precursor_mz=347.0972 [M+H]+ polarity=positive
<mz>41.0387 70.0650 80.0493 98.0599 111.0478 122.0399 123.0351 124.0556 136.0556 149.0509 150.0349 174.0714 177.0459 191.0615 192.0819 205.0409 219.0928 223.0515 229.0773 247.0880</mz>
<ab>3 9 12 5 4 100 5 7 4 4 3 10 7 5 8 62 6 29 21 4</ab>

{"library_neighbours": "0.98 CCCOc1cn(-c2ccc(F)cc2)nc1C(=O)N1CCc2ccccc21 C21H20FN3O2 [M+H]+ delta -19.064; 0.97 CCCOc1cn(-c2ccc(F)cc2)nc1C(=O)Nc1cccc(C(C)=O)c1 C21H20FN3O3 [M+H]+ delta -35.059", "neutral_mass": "346.0900", "formula": "C16H15FN4O2S", "groups": "amide, benzene ring, pyrazole, thiazole, aryl fluoride", "smiles": "CCCOc1cn(-c2ccc(F)cc2)nc1C(=O)Nc1nccs1", "instrument": "Orbitrap ID-X", "collision_energy": "NCE 60%"}
